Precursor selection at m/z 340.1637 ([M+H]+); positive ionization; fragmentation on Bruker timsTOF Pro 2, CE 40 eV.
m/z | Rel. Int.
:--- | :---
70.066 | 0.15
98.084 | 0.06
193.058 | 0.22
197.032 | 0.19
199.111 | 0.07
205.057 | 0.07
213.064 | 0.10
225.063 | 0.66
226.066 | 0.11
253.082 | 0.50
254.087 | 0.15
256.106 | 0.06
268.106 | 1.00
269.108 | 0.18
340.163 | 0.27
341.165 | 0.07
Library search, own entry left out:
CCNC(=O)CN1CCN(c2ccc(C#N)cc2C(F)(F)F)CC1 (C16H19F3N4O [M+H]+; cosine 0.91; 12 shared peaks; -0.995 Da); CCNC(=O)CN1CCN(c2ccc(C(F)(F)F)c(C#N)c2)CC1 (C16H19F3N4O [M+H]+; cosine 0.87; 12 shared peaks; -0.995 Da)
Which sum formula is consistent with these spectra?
C17H20F3N3O
Elucidated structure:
N#Cc1cc(N2CCN(CC3CCOC3)CC2)ccc1C(F)(F)F
